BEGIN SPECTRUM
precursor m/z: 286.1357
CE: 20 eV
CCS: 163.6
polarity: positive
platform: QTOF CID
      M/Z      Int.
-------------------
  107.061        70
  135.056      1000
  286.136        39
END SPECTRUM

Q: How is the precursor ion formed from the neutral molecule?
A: [M+H]+
Q: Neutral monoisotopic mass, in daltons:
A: 285.1277
Q: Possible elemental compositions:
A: C8H18ClF2N7 (+1.4 ppm), C16H16FN3O (+2.4 ppm), C12H25Cl2NO2 (+7.7 ppm); 21 CHNOPSFCl formulas within 10 ppm
Q: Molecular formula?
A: C16H16FN3O
Q: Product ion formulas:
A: 135.056 C7H7N2O+, 107.061 C6H7N2+
Q: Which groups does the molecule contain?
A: amide, benzene ring, pyrimidine, aryl fluoride
Q: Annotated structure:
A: C(Cc1ccncn1)C(=O)N1CCC1c1ccccc1F
